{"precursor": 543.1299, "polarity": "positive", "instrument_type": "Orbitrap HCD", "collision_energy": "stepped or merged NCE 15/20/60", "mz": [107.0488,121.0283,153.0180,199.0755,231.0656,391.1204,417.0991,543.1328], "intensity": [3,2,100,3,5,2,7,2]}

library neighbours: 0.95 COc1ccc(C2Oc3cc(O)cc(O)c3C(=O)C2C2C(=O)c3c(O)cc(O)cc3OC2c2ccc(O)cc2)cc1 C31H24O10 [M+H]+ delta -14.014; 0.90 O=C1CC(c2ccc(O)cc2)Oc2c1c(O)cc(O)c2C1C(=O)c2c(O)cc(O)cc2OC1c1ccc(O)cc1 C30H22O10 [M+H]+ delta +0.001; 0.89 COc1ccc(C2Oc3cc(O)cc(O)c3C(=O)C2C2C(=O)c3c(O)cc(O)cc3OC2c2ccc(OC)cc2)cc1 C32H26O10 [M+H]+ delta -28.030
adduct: [M+H]+
formula: C30H22O10
fragments: 417.0991 C24H17O7+; 231.0656 C13H11O4+; 153.0180 C7H5O4+
class: Flavonoids / Biflavonoids and polyflavonoids
np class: Shikimates and Phenylpropanoids / Flavonoids / Flavanones
smiles: O=C1c2c(O)cc(O)cc2OC(c2ccc(O)cc2)C1C1C(=O)c2c(O)cc(O)cc2OC1c1ccc(O)cc1
reported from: Stellera chamaejasme, Wikstroemia sikokiana, Diphysa robinioides, among others
